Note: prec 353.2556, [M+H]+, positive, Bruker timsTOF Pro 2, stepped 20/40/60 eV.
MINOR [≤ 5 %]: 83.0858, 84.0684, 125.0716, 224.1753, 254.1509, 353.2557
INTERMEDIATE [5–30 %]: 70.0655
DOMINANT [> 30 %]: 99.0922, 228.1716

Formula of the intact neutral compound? C18H32N4O3. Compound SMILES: CC1CN(C(=O)CN2CCN(C(=O)NC3CCCCC3)CC2)CCO1. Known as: N-cyclohexyl-4-[2-(2-methylmorpholin-4-yl)-2-oxoethyl]piperazine-1-carboxamide.
